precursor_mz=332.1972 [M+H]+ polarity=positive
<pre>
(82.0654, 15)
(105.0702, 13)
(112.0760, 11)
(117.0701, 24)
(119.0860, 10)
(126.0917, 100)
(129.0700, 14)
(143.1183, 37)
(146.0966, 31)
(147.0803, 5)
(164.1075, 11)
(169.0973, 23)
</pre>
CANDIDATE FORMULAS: C9H27FN7O3P (+0.7 ppm), C18H25N3O3 (+1.0 ppm), C13H28F3N3OS (-1.8 ppm), C13H25F4N3O2 (+4.9 ppm), C15H29N3O3S (-9.2 ppm); 24 CHNOPSFCl formulas within 10 ppm
FORMULA: C18H25N3O3
GROUPS: lactam, urea, benzene ring
SMILES: CN1CCC(CNC(=O)NCC2Cc3ccccc3CO2)CC1=O
INSTRUMENT: Bruker timsTOF Pro 2
COLLISION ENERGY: 40 eV
CCS: 179.1
